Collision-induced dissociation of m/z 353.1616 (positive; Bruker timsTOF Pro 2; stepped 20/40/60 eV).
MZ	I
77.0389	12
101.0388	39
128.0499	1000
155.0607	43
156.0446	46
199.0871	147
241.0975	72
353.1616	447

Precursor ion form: [M+H]+
What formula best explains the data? C19H20N4O3
Enter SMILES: CC(C)c1nnc(C2CN(C(=O)c3ccc4ccccc4n3)CCO2)o1
